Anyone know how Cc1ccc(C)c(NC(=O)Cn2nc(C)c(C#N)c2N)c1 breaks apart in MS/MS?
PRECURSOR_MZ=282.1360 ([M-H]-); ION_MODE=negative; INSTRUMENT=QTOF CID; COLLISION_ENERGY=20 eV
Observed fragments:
<mz_values>120.0198 120.0814 135.0671 161.0472 282.1359</mz_values>
<intensity_values>26 4 17 100 18</intensity_values>
<annotation>"" "C8H10N-" "C6H7N4-" "C7H5N4O-" "C15H16N5O-"</annotation>
Ion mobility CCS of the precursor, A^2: 182.6
